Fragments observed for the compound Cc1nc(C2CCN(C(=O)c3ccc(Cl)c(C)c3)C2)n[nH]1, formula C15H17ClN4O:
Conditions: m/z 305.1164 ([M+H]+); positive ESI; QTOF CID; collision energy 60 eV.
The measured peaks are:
big peaks, >30%:
125.0159 [C7H6Cl+]
mid-size peaks, 5-30%:
153.0126	99.0002	89.0391 [C7H5+]
Collision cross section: 173.3
